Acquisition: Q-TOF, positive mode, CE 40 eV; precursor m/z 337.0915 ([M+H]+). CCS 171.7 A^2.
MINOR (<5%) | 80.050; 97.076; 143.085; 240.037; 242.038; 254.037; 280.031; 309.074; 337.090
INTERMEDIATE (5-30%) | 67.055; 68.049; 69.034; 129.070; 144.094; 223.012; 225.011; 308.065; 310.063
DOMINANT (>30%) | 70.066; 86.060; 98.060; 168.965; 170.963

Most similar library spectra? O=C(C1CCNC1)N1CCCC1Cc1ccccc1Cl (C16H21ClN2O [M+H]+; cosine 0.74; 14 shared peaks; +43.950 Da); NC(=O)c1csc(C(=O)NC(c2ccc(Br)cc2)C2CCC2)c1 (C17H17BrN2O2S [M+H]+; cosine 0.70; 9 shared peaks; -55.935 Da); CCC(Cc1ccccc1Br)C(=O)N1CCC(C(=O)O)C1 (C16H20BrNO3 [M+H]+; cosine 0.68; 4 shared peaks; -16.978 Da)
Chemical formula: C16H21BrN2O
Identify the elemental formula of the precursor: C16H22BrN2O+
Can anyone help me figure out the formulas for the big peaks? 168.965 C7H6Br+, 98.060 C5H8NO+, 70.066 C4H8N+
If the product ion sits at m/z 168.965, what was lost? C9H16N2O
Any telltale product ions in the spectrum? 70.066 = pyrrolinium (proline/pyrrolidine immonium)
In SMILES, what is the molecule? O=C(NCC1(c2cccc(Br)c2)CCC1)C1CCNC1
